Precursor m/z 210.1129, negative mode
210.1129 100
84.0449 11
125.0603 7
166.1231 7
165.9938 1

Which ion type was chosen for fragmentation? [M-H]-. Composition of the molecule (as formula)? C11H17NO3. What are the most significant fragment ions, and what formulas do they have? 166.1231 C10H16NO-, 125.0603 C7H9O2-, 84.0449 C4H6NO-. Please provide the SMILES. O=C(O)C1CCC(NC(=O)C2CC2)CC1. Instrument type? Orbitrap ID-X. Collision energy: 20% (normalized).
